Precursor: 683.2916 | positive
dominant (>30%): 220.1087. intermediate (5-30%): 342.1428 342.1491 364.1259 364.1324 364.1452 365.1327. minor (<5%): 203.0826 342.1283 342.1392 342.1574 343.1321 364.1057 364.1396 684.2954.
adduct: [2M+H]+
formula: C15H23N3O4S
fragments: 220.1087 C11H14N3O2+
smiles: CC(Nc1ccc(CS(=O)(=O)C(C)(C)C)cc1)C(=O)NC(N)=O
name: [2-({4-[(2-methylpropane-2-sulfonyl)methyl]phenyl}amino)propanoyl]urea
instrument: Bruker timsTOF Pro 2
collision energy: 20 eV
ccs: 246.9
